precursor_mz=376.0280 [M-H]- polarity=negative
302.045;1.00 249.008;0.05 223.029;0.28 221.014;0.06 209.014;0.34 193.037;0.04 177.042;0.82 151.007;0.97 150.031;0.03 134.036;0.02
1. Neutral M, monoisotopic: 377.0349
2. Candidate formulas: C15H12ClN5O3S (+0.9 ppm), C12H10ClF6N3O2 (-3.4 ppm), C22H13Cl2NO (-5.7 ppm), C8H12ClF3N7O3P (-7.2 ppm); 165 CHNOPSFCl formulas within 10 ppm
3. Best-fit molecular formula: C15H12ClN5O3S
4. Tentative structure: Cc1nc2c(=O)[nH]c(SCC(=O)Nc3cccc(Cl)c3)nc2nc1O
5. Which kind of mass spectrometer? Bruker timsTOF Pro 2
6. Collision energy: 40 eV
7. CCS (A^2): 185.0
